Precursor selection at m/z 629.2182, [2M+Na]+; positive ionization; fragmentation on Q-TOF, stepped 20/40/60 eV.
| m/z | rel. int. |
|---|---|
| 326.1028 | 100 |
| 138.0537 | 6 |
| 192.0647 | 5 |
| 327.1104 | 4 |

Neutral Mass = 303.1140
Formula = C13H21NO5S
Rdbe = 4
Smiles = O=C(O)C1CCN(C(=O)CCS(=O)(=O)C2CCCC2)C1
